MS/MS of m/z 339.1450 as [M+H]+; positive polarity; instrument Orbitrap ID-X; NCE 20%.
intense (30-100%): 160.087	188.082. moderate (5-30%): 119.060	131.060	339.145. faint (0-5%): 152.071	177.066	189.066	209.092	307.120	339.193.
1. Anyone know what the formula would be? C18H18N4O3
2. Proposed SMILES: COC(=O)c1ccccc1NC(=O)CNCn1cnc2ccccc21
